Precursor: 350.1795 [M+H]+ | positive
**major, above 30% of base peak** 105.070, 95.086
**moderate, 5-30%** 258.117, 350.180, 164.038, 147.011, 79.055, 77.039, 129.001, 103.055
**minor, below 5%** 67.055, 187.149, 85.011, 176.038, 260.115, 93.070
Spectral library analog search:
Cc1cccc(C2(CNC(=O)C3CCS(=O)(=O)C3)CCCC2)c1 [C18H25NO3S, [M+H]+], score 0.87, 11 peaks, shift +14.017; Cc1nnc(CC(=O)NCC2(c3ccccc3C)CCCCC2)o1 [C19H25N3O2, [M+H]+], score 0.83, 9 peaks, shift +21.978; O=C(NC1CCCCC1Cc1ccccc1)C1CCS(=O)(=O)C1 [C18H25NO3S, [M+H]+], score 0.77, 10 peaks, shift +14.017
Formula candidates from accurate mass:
C12H27N7OS2 (+1.1 ppm), C19H27NO3S (+3.0 ppm), C11H23F4N5O3 (-4.2 ppm), C14H28ClN5OS (+5.5 ppm); 36 CHNOPSFCl formulas within 10 ppm
Predicted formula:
C19H27NO3S
For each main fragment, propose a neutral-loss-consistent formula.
258.117 C12H20NO3S+; 164.038 C5H10NO3S+; 147.011 C5H7O3S+; 105.070 C8H9+; 95.086 C7H11+
Structure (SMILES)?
Cc1ccccc1C1(CNC(=O)C2CCS(=O)(=O)C2)CCCCC1
Instrument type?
Bruker timsTOF Pro 2
CE:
20/40/60 eV combined
Collision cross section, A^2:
183.7
